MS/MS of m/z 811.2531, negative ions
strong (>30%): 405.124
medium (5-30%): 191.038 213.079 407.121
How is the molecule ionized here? [2M-H]-
Monoisotopic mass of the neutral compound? 406.1309
Formula: C21H19ClN6O
What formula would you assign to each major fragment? 405.124 C21H18ClN6O-; 213.079 C11H9N4O-; 191.038 C10H8ClN2-
SMILES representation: c1(-c2ccc(C)c(NC(=O)c3cnn(-c4cccc(Cl)c4)c3C)c2)n[nH]c(C)n1
Which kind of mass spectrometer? Bruker timsTOF Pro 2
Which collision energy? stepped 20/40/60 eV
CCS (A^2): 281.3
